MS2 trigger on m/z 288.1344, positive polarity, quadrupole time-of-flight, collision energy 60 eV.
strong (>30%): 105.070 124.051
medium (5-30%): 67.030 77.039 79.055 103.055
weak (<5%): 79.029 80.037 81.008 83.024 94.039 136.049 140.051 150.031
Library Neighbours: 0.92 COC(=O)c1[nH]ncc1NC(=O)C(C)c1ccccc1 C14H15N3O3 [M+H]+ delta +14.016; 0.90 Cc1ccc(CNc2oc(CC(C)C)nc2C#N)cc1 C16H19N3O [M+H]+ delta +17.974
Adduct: [M+H]+
Formula: C15H17N3O3
Groups: ester, amide, methoxy, benzene ring, pyrazole
Smiles: COC(=O)c1cc(NC(=O)Cc2ccccc2C)n(C)n1
